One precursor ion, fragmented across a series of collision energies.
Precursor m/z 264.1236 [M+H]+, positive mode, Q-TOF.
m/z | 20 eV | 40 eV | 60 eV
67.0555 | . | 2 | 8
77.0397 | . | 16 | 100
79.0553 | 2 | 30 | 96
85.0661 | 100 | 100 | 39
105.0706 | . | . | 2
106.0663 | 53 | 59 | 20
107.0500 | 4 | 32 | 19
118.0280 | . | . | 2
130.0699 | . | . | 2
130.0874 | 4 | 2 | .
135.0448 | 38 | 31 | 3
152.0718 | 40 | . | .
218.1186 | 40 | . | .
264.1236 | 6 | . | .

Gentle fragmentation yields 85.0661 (C5H9O+) as the main ion, while stronger fragmentation makes 77.0397 (C6H5+) the main ion.
Formula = C14H17NO4
Smiles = N(C(=O)C1CCC(C)O1)C(C(=O)O)c1ccccc1
Name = 2-[(5-methyloxolan-2-yl)formamido]-2-phenylacetic acid
